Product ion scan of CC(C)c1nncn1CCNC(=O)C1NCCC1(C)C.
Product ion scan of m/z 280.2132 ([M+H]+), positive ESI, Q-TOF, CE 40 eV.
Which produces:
strong (>30%): 98.0968
medium (5-30%): 82.0656 83.0730
weak (<5%): 72.0446 96.0811
CCS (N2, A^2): 167.9
